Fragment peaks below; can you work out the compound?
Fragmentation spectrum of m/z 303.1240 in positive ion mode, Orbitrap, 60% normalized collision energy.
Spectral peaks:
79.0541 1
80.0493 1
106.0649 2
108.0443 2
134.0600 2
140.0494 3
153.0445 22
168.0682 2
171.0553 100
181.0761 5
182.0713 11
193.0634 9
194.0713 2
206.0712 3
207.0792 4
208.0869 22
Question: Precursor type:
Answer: [M+H]+
Question: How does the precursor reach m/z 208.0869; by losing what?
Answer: C5H5NO
Question: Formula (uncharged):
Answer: C18H14N4O
Question: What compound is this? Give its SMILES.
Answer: N#Cc1cc(N2CC(Oc3ccncc3)C2)nc2ccccc12
Question: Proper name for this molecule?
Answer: 2-[3-(pyridin-4-yloxy)azetidin-1-yl]quinoline-4-carbonitrile
